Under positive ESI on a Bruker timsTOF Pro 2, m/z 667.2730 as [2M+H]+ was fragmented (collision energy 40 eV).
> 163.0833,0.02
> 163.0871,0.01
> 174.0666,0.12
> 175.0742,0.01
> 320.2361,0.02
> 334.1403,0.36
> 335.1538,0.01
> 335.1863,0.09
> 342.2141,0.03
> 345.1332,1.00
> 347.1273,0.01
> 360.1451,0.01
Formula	C17H15N7O
Precursor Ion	C34H31N14O2+
Smiles	Cn1ncc(C(=O)Nc2ccc(-c3nnc[nH]3)cc2)c1-n1cccc1
